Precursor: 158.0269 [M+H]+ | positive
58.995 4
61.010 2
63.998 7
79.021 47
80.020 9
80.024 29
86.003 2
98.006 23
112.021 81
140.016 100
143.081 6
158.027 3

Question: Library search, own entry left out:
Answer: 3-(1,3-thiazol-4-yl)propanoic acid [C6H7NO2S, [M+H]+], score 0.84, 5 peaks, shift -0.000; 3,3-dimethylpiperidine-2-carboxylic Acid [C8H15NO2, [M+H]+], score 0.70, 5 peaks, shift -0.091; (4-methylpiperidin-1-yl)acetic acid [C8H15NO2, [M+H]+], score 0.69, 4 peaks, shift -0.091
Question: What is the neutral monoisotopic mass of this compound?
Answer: 157.0197
Question: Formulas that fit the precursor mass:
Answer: C6H7NO2S (-0.8 ppm), C4HF2N5 (-2.4 ppm)
Question: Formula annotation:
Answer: C6H7NO2S
Question: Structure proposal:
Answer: O=C(O)CCc1nccs1
Question: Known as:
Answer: 3-(2-Thiazolyl)propionic acid
Question: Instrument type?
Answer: Orbitrap ID-X
Question: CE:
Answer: 30% (normalized)
